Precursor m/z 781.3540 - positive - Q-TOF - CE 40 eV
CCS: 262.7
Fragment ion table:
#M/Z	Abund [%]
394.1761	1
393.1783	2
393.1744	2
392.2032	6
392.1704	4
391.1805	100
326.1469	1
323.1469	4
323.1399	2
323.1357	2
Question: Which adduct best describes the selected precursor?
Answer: [2M+H]+
Question: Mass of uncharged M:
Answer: 390.1726
Question: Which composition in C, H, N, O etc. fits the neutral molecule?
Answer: C19H26N4O3S
